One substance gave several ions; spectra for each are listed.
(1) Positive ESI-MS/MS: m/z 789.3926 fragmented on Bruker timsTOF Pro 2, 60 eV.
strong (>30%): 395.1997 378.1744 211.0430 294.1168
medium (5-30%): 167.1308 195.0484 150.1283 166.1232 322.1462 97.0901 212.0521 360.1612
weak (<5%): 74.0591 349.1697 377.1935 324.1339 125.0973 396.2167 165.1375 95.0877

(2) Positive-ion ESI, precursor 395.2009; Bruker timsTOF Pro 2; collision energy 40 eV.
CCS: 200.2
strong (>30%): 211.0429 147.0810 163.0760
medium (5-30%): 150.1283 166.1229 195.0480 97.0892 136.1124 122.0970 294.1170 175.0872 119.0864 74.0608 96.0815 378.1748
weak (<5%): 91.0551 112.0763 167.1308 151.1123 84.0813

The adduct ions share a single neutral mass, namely 394.1927 from 789.3926 as [2M+H]+, 394.1936 from 395.2009 as [M+H]+.
Question: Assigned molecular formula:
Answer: C20H30N2O4S
Question: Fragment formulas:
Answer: from the [2M+H]+ precursor, 395.1997 C20H31N2O4S+; 378.1744 C20H28NO4S+; 294.1168 C15H20NO3S+; 211.0430 C10H11O3S+; 195.0484 C10H11O2S+
Question: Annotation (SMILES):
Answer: CC1(C)Cc2cc(S(=O)(=O)N3CCCCC3C3CC(N)CCO3)ccc2O1
